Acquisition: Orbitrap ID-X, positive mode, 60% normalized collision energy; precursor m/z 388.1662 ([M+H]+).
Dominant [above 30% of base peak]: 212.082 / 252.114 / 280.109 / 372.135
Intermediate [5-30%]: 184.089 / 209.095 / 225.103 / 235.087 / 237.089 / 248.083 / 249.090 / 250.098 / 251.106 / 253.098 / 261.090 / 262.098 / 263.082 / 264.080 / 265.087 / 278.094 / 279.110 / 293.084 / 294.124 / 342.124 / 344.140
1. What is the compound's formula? C23H21N3O3
2. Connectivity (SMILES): c1ccccc1Oc1ccc(Nc2ncnc3cc(OC)c(OC)cc23)c(C)c1
3. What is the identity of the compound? APS-2-79
